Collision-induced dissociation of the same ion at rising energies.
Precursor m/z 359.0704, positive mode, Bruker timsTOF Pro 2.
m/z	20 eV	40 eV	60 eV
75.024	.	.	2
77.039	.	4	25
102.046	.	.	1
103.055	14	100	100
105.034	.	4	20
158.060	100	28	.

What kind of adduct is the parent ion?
[M+H]+
What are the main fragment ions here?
158.060 C10H8NO+, 105.034 C7H5O+, 77.039 C6H5+
Neutral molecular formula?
C17H14N2O5S
Structure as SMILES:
NS(=O)(=O)c1ccc(C(=O)OCc2ncc(-c3ccccc3)o2)cc1
